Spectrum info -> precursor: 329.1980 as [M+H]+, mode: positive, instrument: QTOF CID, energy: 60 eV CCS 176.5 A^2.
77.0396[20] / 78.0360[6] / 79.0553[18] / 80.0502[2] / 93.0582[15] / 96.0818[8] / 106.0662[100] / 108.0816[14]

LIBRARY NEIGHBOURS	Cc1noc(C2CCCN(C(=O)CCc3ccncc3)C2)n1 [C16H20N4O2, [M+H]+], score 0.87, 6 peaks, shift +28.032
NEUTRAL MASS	328.1899
FORMULA	C18H24N4O2
SMILES	Cc1ncccc1CN1CCCC(O)(Cc2nc(C3CC3)no2)C1
NAME	3-[(3-cyclopropyl-1,2,4-oxadiazol-5-yl)methyl]-1-[(2-methylpyridin-3-yl)methyl]piperidin-3-ol
